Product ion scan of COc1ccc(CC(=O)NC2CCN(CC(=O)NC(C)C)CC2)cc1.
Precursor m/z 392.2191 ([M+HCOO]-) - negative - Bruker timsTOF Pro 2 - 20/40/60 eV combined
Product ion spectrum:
(346.215 100), (195.076 19), (194.093 18), (103.039 17), (106.040 13), (159.054 10)
